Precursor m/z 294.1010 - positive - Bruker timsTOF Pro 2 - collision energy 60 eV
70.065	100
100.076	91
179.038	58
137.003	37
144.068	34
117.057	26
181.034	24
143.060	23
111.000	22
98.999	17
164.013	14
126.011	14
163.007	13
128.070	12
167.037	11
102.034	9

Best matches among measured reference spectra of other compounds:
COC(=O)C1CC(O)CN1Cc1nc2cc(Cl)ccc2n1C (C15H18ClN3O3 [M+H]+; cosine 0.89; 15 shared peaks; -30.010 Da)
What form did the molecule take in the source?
[M+H]+
Candidate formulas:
C7H16ClN9S (-0.2 ppm), C14H16ClN3O2 (+2.1 ppm), C12H12F5N3 (-4.8 ppm), C15H19NOS2 (+10.0 ppm); 39 CHNOPSFCl formulas within 10 ppm
So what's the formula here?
C14H16ClN3O2
Suggested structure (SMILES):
Cn1c(CN2CCCC2C(=O)O)nc2cc(Cl)ccc21
